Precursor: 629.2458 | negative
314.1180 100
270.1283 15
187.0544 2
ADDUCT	[2M-H]-
FORMULA	C13H21N3O4S
SMILES	CCn1nc(C)c(S(=O)(=O)N2CCC(C(=O)O)CC2)c1C
NAME	1-[(1-ethyl-3,5-dimethyl-1H-pyrazol-4-yl)sulfonyl]piperidine-4-carboxylic acid
INSTRUMENT	Bruker timsTOF Pro 2
COLLISION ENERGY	40 eV
CCS	232.3
